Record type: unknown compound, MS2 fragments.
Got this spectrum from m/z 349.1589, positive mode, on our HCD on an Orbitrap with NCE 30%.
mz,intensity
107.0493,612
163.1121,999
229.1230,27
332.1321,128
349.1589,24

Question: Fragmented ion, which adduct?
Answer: [M+H]+
Question: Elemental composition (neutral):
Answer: C18H24N2O3S
Question: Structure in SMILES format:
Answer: CCCCOc1ccc(CCC=C2SC(=O)N(CCN)C2=O)cc1
